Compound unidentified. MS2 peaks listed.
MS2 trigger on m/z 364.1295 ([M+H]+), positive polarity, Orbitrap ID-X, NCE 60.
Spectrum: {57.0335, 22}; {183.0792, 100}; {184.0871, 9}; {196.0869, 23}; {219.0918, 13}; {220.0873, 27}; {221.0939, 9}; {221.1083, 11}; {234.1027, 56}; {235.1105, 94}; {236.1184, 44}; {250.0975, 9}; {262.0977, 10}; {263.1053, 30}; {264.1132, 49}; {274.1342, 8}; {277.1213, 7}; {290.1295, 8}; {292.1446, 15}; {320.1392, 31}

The [M+H]+ assignment implies a neutral mass of 364.1295 - 1.0073 = 363.1222 Da.
Entry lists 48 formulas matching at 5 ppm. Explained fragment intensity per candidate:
C20H17N3O4 +0.9 ppm, 100%
C10H15F2N9O4 +2.0 ppm, 100%
C14H18N7O3P +3.7 ppm, 100%
Rather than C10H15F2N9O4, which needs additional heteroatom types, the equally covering C20H17N3O4 is selected (+0.9 ppm, RDBE 14).
Product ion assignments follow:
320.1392 C19H18N3O2+, loss of carbon dioxide (CO2)
292.1446 C18H18N3O+, loss of C2O3
264.1132 C16H14N3O+, loss of C4H4O3
262.0977 C16H12N3O+, loss of C4H6O3
236.1184 C15H14N3+, loss of C5H4O4
234.1027 C15H12N3+, loss of C5H6O4
220.0873 C14H10N3+, loss of C6H8O4
219.0918 C15H11N2+, loss of C5H7NO4
57.0335 C3H5O+, loss of C17H13N3O3
Our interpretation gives 9-Aminocamptothecin (C20H17N3O4): CCC1(O)C(=O)OCc2c1cc1n(c2=O)Cc2cc3c(N)cccc3nc2-1
